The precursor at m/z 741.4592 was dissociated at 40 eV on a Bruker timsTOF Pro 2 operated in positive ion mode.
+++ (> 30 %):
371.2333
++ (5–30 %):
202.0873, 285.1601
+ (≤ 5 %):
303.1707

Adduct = [2M+H]+
Formula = C22H30N2O3
Fragments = 371.2333 C22H31N2O3+; 303.1707 C17H23N2O3+; 285.1601 C17H21N2O2+; 202.0873 C12H12NO2+
Smiles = O=C1CCCN1Cc1ccc(C(=O)N2CCC(OC3CCCC3)CC2)cc1
Name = 1-({4-[4-(cyclopentyloxy)piperidine-1-carbonyl]phenyl}methyl)pyrrolidin-2-one
